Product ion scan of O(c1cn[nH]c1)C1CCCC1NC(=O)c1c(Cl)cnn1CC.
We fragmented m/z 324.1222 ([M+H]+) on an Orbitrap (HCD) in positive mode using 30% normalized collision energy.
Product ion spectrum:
- > 30 %: 157.016 [C6H6ClN2O+]
- 5–30 %: 240.090 [C11H15ClN3O+],174.043 [C6H9ClN3O+]
- ≤ 5 %: 128.985 [C4H2ClN2O+],85.040 [C3H5N2O+],67.054 [C5H7+]
